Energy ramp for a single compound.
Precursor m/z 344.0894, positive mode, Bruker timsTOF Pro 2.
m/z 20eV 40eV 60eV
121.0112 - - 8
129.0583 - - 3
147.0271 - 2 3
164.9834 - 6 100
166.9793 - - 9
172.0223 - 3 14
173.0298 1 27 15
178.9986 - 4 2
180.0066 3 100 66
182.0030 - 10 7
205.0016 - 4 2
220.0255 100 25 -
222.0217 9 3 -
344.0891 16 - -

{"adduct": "[M+H]+", "formula": "C17H17N3OS2", "smiles": "c1cc(SC)ccc1-c1csc(Cn2c(C)cc(C)nc2=O)n1"}
